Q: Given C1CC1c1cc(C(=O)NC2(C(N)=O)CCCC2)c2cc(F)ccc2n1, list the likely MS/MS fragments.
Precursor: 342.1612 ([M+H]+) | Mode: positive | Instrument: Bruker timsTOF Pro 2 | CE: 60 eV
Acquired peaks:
146.041=8 [C9H5FN+]
160.056=7 [C10H7FN+]
172.057=23 [C11H7FN+]
174.072=30 [C11H9FN+]
185.065=19 [C12H8FN+]
186.072=70 [C12H9FN+]
187.080=98 [C12H10FN+]
200.088=23
201.096=100
214.104=15
226.104=17
228.119=11
231.094=7 [C13H12FN2O+]
236.088=5
252.119=12
269.146=58 [C17H18FN2+]
